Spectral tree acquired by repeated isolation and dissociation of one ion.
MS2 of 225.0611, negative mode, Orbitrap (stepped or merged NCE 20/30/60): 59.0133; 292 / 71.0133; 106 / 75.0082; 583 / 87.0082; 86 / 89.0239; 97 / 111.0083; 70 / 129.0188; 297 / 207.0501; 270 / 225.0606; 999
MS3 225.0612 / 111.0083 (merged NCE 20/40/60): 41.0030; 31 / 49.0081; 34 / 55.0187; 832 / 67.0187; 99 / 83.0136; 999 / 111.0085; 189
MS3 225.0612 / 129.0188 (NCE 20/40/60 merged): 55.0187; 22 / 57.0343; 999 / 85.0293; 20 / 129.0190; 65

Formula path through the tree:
C7H13O8-, minus C2H10O5 gives C5H3O3-
C7H13O8-, minus C2H8O4 gives C5H5O4-
ADDUCT	[M-H]-
FORMULA	C7H14O8
CLASS	Organooxygen compounds / Carbohydrates and carbohydrate conjugates
SMILES	O=C(O)C(O)C(O)C(O)C(O)C(O)CO
NAME	Glucoheptonic acid
